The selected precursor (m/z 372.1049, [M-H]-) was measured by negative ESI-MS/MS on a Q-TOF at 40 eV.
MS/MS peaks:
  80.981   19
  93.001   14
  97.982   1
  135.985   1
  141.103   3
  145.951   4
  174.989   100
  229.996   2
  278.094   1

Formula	C15H23N3O4S2
Smiles	CCS(=O)(=O)c1ccc(CNC(=O)N2CCCN(C(C)=O)CC2)s1
